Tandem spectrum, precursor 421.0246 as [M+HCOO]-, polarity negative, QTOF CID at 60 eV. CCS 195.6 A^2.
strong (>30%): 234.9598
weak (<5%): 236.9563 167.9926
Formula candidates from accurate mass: C15H12ClF3N2O2S (+1.0 ppm), C14H12F3N2O3PS (+1.5 ppm), C9H7F3N10S2 (+4.1 ppm), C16H7F3N4O2S (+5.9 ppm), C10H12F4N4O3S2 (-6.1 ppm); 204 CHNOPSFCl formulas within 10 ppm
What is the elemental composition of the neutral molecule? C15H12ClF3N2O2S
Assign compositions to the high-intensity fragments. 234.9598 C9H3ClF3S-
Any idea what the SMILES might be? CNC(=O)C1CN(C(=O)c2sc3cc(C(F)(F)F)ccc3c2Cl)C1
Putative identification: 1-[3-chloro-6-(trifluoromethyl)-1-benzothiophene-2-carbonyl]-N-methylazetidine-3-carboxamide
